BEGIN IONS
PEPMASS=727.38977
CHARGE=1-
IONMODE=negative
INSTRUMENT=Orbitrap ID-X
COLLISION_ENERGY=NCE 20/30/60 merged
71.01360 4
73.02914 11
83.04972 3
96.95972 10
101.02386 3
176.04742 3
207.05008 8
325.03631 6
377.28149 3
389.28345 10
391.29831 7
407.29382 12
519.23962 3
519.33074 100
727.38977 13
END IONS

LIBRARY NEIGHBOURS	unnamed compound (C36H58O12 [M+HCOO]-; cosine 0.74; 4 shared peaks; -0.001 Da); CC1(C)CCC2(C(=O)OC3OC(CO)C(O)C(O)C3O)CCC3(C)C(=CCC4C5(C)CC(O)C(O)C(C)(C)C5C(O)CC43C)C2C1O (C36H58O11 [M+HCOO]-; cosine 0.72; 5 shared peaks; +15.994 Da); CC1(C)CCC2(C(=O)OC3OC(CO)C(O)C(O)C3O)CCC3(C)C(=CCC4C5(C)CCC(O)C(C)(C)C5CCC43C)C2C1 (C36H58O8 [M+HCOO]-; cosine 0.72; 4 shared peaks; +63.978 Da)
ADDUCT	[M+HCOO]-
FORMULA	C36H58O12
FRAGMENTS	519.33074 C30H47O7-; 407.29382 C28H39O2-; 73.02914 C3H5O2-
NP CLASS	Terpenoids; Triterpenoids; Oleanane triterpenoids
GROUPS	ester, alcohol, glycoside
NAME	Combreglucoside
SMILES	CC1(C)CCC2(C(=O)OC3OC(CO)C(O)C(O)C3O)CCC3(C)C(=CCC4C5(C)CC(O)C(O)C(C)(CO)C5C(O)CC43C)C2C1O
REPORTED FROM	Combretum quadrangulare, Combretum nigricans
